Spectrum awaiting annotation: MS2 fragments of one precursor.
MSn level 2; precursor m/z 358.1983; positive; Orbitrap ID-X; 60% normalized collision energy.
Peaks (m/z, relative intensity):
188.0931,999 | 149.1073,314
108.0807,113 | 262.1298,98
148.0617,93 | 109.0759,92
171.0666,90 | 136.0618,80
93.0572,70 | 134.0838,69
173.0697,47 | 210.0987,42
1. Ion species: [M+H]+
2. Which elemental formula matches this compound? C17H23N7O2
3. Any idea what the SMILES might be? Cc1n[nH]c(C)c1C1CCCN1c1ncnc2c1ncn2C(CO)CO
